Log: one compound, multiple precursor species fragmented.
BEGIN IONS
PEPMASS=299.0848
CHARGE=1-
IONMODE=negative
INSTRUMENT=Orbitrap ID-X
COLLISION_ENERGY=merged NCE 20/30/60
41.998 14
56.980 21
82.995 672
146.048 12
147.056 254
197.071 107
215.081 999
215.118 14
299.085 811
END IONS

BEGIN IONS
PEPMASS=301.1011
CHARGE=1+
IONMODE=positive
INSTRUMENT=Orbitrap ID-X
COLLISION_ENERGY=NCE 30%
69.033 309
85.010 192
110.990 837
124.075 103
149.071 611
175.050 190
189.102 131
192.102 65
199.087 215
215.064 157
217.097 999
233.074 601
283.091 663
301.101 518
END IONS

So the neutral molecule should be 300.0921 from 299.0848 as [M-H]-, 300.0938 from 301.1011 as [M+H]+.
1. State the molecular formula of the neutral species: C16H16N2O2S
2. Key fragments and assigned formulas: from the [M+H]+ precursor, 283.091 C16H15N2OS+, 233.074 C12H13N2OS+, 217.097 C12H13N2O2+, 149.071 C8H9N2O+, 110.990 C5H3OS+
3. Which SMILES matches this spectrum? Cc1c(NC(=O)c2cccs2)cccc1NC(=O)C1CC1
